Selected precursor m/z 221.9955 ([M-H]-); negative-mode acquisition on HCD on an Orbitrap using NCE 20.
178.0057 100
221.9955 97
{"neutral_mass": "223.0036", "formula": "C10H6ClNO3", "neutral_losses": "CO2 (carbon dioxide) to 178.0057", "rdbe": "8", "smiles": "O=C(O)c1c[nH]c2ccc(Cl)cc2c1=O"}
